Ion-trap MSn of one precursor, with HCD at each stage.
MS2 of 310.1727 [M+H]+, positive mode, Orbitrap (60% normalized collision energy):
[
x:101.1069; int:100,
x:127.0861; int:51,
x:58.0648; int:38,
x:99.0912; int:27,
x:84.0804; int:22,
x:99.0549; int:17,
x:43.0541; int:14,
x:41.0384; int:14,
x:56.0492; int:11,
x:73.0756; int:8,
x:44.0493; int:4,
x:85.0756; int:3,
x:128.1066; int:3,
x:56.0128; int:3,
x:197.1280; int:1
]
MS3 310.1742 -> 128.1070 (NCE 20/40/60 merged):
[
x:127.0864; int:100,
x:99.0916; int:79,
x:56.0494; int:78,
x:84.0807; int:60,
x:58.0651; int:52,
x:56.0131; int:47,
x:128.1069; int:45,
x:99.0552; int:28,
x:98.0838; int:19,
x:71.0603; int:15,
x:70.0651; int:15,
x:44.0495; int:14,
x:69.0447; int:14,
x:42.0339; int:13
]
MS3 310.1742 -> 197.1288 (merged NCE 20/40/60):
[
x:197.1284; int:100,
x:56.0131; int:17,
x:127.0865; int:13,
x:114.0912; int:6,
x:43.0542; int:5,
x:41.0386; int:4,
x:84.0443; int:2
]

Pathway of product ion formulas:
C13H23F3N3O2+ -(C6H9F3N2O)-> C7H14NO+
C13H23F3N3O2+ -(C3H6F3N)-> C10H17N2O2+
{"formula": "C13H22F3N3O2", "smiles": "CC(C)C(=O)N1CCCN(C(=O)NC(C)C(F)(F)F)CC1"}
